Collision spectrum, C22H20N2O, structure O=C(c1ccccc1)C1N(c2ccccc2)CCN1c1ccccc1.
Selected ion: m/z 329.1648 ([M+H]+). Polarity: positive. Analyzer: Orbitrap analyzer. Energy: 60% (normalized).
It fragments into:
INTENSE [30-100%] | 105.033 [C7H5O+],118.065 [C8H8N+],120.081 [C8H10N+],193.089 [C14H11N+]
MODERATE [5-30%] | 91.054 [C7H7+],95.049,103.054 [C8H7+],106.065 [C7H8N+],208.112 [C15H14N+],217.089 [C16H11N+],218.097 [C16H12N+],223.123 [C15H15N2+]
